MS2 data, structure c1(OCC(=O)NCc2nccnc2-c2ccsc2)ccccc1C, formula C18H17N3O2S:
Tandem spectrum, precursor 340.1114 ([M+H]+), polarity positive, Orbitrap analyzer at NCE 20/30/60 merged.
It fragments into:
High (30-100%): m/z 340.1109 [C18H18N3O2S+], 175.0323 [C9H7N2S+]
Mid (5-30%): m/z 232.0539 [C11H10N3OS+], 204.0589 [C10H10N3S+], 174.0245 [C9H6N2S+], 152.0161, 134.0055, 131.0599, 121.0645 [C8H9O+], 91.0538 [C7H7+]
Low (0-5%): m/z 109.0644 [C7H9O+], 97.0103
